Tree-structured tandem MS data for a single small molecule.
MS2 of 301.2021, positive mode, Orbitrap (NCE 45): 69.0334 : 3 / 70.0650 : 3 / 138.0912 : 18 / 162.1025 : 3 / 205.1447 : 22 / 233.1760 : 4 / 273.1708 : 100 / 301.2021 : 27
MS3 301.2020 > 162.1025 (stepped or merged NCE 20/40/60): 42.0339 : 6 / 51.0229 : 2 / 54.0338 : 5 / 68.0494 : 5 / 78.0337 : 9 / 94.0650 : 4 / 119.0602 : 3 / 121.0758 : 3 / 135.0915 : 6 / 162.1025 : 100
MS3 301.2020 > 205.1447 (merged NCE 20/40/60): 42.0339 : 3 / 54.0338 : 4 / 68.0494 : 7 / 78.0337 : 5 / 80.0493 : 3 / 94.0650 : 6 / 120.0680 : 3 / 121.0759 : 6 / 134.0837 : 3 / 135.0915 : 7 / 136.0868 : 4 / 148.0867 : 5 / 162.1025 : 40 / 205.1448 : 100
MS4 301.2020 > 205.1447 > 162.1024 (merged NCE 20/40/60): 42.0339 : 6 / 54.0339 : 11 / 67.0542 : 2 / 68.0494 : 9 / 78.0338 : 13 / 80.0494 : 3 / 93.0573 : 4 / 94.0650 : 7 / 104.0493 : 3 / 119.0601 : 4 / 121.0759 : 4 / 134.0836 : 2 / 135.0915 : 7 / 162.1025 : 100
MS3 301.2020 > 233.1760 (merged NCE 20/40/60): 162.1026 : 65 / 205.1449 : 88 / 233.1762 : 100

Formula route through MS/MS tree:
C17H25N4O+ -(C8H13NO)-> C9H12N3+
C17H25N4O+ -(C6H8O)-> C11H17N4+ -(C2H5N)-> C9H12N3+
C17H25N4O+ -(C4H4O)-> C13H21N4+
ADDUCT: [M+H]+
FORMULA: C17H24N4O
SMILES: Cc1nc(C2CCC2)cc(N2CCN(C(=O)C3CC3)CC2)n1
NAME: 4-cyclobutyl-6-(4-cyclopropanecarbonylpiperazin-1-yl)-2-methylpyrimidine
